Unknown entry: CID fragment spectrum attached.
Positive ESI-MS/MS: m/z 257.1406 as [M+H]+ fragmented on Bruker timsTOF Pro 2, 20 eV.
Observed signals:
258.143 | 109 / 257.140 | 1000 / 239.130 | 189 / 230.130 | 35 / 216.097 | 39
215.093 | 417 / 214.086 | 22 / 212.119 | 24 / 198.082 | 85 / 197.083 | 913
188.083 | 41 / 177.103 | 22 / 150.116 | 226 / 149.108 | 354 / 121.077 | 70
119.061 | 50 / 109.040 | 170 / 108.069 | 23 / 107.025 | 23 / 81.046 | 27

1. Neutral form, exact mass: 256.1324
2. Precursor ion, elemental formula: C14H17N4O+
3. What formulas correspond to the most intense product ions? 215.093 C11H11N4O+, 197.083 C11H9N4+, 149.108 C9H13N2+
4. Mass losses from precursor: C3H6 (propene) to 215.093
5. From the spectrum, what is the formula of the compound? C14H16N4O
6. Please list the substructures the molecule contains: amide; aniline nitrogen; benzene ring
7. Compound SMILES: CCCNc1ccccc1NC(=O)c1ccnnc1
